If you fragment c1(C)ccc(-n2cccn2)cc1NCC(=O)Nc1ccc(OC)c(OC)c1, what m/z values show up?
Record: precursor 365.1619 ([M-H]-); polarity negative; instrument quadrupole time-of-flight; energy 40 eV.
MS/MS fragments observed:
strong (>30%): 149.0120 164.0353 [C8H6NO3-] 335.1152 [C18H15N4O3-]
medium (5-30%): 121.0169 122.0250 136.0405 [C7H6NO2-] 137.0484 292.1089
weak (<5%): 157.0765 [C10H9N2-]
